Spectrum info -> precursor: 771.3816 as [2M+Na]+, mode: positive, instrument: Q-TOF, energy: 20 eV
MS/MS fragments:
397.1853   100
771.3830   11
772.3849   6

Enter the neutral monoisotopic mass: 374.1954
Determine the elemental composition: C19H26N4O4
Precursor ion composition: C38H52N8NaO8+
